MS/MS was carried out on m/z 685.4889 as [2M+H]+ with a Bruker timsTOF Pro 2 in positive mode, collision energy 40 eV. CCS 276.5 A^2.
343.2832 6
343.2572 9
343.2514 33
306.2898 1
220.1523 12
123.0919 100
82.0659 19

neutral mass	342.2420
formula	C20H30N4O
precursor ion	C40H61N8O2+
fragments	343.2514 C20H31N4O+, 123.0919 C7H11N2+, 82.0659 C5H8N+
smiles	c1ccccc1C1C(CNCc2cn(C)nc2CC)OCCN1CC
